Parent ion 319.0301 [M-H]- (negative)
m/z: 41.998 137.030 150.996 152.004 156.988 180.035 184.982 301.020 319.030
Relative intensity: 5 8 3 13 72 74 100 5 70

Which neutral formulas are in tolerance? C8H10ClFN8OS (+0.9 ppm), C11H11F3N4S2 (-1.1 ppm), C11H3F3N8O (-2.5 ppm), C15H13ClN2O2S (-3.9 ppm), C7H15Cl2FN6OS (-4.8 ppm); 43 CHNOPSFCl formulas within 5 ppm
Neutral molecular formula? C15H13ClN2O2S
Elemental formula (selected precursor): C15H12ClN2O2S-
Top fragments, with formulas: 301.020 C15H10ClN2OS-, 156.988 C7H6ClS-, 41.998 CNO-
What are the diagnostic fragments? 41.998 = cyanate
Substructure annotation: ketone, thioether, benzene ring, pyrimidine, aryl chloride
Suggested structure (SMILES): O=C(CSc1nc(=O)[nH]c2c1CCC2)c1ccc(Cl)cc1
Instrument: Orbitrap ID-X
Energy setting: NCE 20/30/60 merged
